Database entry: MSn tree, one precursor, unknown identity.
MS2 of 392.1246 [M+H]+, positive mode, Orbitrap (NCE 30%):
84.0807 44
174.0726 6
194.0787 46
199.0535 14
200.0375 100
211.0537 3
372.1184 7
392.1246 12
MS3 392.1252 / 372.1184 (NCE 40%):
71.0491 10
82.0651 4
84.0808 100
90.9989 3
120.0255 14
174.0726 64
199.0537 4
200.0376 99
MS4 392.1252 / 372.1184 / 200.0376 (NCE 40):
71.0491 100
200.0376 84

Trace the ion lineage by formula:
C16H21F3N3O3S+, minus FH gives C16H20F2N3O3S+
Anyone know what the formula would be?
C16H20F3N3O3S
Proposed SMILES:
O=C(NC1CCN(C(=O)CC(F)(F)F)CC1)c1csc(C2CCCO2)n1
